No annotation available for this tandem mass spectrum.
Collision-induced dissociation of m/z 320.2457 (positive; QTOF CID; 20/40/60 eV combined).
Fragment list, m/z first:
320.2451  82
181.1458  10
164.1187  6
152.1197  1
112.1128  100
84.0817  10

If [M+H]+ is correct, the neutral compound is 320.2457 - 1.0073 = 319.2384 Da.
Filtering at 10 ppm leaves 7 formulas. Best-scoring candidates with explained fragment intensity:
C14H30FN5O2 +0.2 ppm, 95%
C15H34N3O2P -1.4 ppm, 95%
C17H29N5O +3.8 ppm, 100%
Most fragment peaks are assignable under C17H29N5O, so it is kept (+3.8 ppm, RDBE 6).
Top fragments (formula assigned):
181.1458 C9H17N4+, loss of C8H13NO
164.1187 C9H14N3+, loss of C8H16N2O
112.1128 C7H14N+, loss of C10H16N4O
84.0817 C5H10N+, loss of C12H20N4O; tetrahydropyridinium (piperidine type)
Fragment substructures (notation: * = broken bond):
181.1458 *NCCc1nnc2n1CCCCC2
164.1187 *CCc1nnc2n1CCCCC2
112.1128 *C1CCCCN1CC
Identification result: 1-ethyl-N-(2-{5H,6H,7H,8H,9H-[1,2,4]triazolo[4,3-a]azepin-3-yl}ethyl)piperidine-2-carboxamide (C17H29N5O) with SMILES CCN1CCCCC1C(=O)NCCc1nnc2n1CCCCC2.
